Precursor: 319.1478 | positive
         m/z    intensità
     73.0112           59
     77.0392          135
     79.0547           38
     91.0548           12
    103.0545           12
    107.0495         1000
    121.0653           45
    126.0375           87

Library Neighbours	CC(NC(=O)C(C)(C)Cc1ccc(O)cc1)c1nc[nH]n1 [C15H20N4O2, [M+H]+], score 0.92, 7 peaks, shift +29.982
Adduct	[M+H]+
Candidate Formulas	C12H25F2O5P (-0.8 ppm), C17H22N2O2S (+1.0 ppm), C14H20F2N2O4 (+4.4 ppm), C16H27ClO2S (-4.7 ppm); 45 CHNOPSFCl formulas within 10 ppm
Formula	C17H22N2O2S
Fragments	126.0375 C6H8NS+, 107.0495 C7H7O+, 79.0547 C6H7+, 77.0392 C6H5+
Diagnostic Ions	107.0495 = hydroxybenzyl, 77.0392 = phenyl
Rdbe	8
Smiles	c1nc(C(C)NC(=O)C(C)(C)Cc2ccc(O)cc2)sc1C
Name	3-(4-hydroxyphenyl)-2,2-dimethyl-N-[1-(5-methyl-1,3-thiazol-2-yl)ethyl]propanamide
Instrument	Bruker timsTOF Pro 2
Collision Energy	60 eV
Ccs	171.3
